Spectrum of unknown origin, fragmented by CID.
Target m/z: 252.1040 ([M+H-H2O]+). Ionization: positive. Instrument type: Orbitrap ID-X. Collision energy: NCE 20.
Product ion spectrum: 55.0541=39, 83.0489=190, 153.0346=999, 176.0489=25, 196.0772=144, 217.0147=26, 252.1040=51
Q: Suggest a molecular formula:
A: C13H16FNO4
Q: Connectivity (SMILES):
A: COc1ccc(C(=O)NC(C)C(C)C(=O)O)c(F)c1
Q: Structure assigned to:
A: 3-[(2-fluoro-4-methoxyphenyl)formamido]-2-methylbutanoic acid
